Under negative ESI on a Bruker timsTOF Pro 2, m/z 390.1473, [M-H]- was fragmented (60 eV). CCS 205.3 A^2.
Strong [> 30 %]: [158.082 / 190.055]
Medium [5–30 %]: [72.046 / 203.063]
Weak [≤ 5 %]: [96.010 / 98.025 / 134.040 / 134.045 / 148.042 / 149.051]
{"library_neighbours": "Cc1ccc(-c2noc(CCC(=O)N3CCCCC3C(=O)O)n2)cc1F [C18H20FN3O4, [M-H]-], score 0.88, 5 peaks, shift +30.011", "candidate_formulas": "C19H22FN3O5 (+0.6 ppm), C12H27F2N5O3S2 (+5.7 ppm), C15H23F6N3S (+7.4 ppm); 113 CHNOPSFCl formulas within 10 ppm", "formula": "C19H22FN3O5", "rdbe": "10", "name": "2-{3-[3-(3-fluoro-4-methylphenyl)-1,2,4-oxadiazol-5-yl]-N-(oxan-4-yl)propanamido}acetic acid", "smiles": "Cc1ccc(-c2noc(CCC(=O)N(CC(=O)O)C3CCOCC3)n2)cc1F"}
